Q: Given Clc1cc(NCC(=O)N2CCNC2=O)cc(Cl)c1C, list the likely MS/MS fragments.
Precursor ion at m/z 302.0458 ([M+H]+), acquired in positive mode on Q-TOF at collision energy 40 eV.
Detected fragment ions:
≤ 5 % at m/z 159.9848 [C7H6Cl2+], 152.0271 [C8H7ClN+], 181.0297, 158.9774 [C7H5Cl2+].
5–30 % at m/z 87.0558 [C3H7N2O+], 153.0348, 99.0558 [C4H7N2O+], 125.0160 [C7H6Cl+].
> 30 % at m/z 188.0035 [C8H8Cl2N+], 127.0510 [C5H7N2O2+].
Ion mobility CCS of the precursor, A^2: 168.6
